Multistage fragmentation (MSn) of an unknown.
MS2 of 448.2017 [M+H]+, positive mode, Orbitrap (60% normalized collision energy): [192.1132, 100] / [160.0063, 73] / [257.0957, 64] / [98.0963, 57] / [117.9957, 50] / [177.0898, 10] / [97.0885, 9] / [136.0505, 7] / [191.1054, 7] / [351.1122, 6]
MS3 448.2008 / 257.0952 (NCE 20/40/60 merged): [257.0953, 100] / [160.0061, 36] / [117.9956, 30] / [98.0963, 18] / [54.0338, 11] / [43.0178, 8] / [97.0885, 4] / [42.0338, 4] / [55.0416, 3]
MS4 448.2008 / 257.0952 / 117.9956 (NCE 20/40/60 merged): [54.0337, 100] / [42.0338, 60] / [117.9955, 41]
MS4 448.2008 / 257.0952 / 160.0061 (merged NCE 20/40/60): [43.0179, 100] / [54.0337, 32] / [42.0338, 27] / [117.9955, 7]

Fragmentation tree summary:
C21H30N5O4S+, minus C10H13N3O gives C11H17N2O3S+, minus C8H13NO gives C3H4NO2S+
C21H30N5O4S+, minus C10H13N3O gives C11H17N2O3S+, minus C6H11N gives C5H6NO3S+
Question: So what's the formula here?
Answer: C21H29N5O4S
Question: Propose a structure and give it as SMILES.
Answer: Cc1noc(C)c1S(=O)(=O)N1CCC(COc2ccc3nc(C(C)(C)C)cn3n2)CC1
